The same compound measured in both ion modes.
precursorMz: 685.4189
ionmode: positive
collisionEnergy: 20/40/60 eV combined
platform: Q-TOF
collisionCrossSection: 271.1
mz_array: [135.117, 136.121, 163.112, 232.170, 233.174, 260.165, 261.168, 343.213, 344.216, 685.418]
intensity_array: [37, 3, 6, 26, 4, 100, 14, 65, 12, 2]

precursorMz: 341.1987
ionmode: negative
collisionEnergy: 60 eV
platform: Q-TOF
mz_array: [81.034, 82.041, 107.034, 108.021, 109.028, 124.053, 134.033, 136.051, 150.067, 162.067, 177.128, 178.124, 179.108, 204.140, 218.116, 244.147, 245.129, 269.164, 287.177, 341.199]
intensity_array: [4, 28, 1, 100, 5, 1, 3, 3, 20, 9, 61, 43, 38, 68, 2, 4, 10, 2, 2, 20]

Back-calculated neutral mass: 342.2058 from 685.4189 as [2M+H]+; 342.2060 from 341.1987 as [M-H]-.
{"formula": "C19H26N4O2", "fragments": "from the [2M+H]+ precursor, 343.213 C19H27N4O2+; 260.165 C16H22NO2+; 232.170 C15H22NO+; 163.112 C11H15O+; 135.117 C10H15+", "smiles": "O=C(Nc1cn[nH]c1)C1CCCN1C(=O)C12CC3CC(CC(C3)C1)C2"}
